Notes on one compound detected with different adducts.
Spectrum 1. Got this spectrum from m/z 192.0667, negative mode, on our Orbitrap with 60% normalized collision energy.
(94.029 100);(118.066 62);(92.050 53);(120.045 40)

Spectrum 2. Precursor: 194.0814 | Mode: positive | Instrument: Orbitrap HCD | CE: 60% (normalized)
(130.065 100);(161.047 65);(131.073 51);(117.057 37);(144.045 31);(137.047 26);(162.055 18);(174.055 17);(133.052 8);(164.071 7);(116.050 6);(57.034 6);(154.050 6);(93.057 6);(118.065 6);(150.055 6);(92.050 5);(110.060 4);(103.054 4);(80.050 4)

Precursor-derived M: 193.0740 from 192.0667 as [M-H]-; 193.0741 from 194.0814 as [M+H]+.
{"formula": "C10H11NO3", "fragments": "from the [M-H]- precursor, 118.066 C8H8N-, 94.029 C5H4NO-, 92.050 C6H6N-", "smiles": "OC(=O)c1ccnc(C2CCCO2)c1"}
